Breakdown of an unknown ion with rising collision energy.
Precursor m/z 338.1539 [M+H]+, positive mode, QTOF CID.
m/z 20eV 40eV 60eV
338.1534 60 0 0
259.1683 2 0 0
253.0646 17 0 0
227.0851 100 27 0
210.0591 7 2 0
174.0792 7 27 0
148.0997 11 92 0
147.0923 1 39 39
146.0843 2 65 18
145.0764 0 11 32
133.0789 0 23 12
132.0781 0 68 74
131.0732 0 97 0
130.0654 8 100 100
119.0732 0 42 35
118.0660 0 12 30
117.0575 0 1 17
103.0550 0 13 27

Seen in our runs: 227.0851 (C10H15N2O2S+) tops the low-energy scan, 130.0654 (C9H8N+) tops the high-energy scan.
1. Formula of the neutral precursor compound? C16H23N3O3S
2. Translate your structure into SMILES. CS(=O)(=O)Nc1cccc2c1CCN(C(=O)NCC1CCC1)C2
